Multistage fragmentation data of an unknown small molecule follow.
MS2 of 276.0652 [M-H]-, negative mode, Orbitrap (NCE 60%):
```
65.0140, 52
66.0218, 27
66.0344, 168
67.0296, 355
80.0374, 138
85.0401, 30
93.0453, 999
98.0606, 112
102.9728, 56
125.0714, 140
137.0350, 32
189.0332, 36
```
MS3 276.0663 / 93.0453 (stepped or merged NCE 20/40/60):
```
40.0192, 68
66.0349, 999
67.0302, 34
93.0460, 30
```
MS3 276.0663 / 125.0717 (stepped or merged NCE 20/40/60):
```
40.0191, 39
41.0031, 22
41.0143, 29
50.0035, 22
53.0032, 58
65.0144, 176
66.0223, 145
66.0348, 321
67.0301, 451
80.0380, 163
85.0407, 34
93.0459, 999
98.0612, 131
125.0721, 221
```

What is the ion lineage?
C9H14N3O5S-, minus C4H9NO5S gives C5H5N2-
C9H14N3O5S-, minus C3H5NO4S gives C6H9N2O-
Formula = C9H15N3O5S
Smiles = COCCn1cc(S(=O)(=O)N(C)CC(=O)O)cn1
